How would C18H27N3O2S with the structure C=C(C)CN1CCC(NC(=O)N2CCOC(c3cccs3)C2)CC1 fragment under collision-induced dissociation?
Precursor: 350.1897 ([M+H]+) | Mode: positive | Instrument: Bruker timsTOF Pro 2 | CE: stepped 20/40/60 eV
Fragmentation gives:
"350.190","100"; "181.134","69"; "138.128","29"; "125.071","16"; "82.065","9"; "84.081","8"; "196.043","4"; "170.064","3"; "136.113","3"
